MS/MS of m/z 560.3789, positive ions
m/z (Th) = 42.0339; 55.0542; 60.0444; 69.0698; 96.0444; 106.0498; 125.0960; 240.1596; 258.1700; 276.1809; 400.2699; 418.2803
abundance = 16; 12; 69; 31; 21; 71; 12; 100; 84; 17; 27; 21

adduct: [M+H]+
formula: C29H53NO9
smiles: CC(C)CCCCC(CC(=O)NC(CO)C(=O)O)OC(=O)CC(CCC(C)C)OC(=O)CC(O)CCC(C)C
instrument: Orbitrap ID-X, MSn scans merged into one pseudo-MS2
collision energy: NCE 15/20/40/60 merged
